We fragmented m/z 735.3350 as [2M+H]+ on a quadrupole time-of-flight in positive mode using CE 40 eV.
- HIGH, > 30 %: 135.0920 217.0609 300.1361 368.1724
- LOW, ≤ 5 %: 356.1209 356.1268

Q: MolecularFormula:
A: C19H21N5O3
Q: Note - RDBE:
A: 12
Q: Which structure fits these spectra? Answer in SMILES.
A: c1n[nH]cc1C1CCCCN1C(=O)c1cccc(OCc2noc(C)n2)c1
Q: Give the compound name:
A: 1-{3-[(5-methyl-1,2,4-oxadiazol-3-yl)methoxy]benzoyl}-2-(1H-pyrazol-4-yl)piperidine
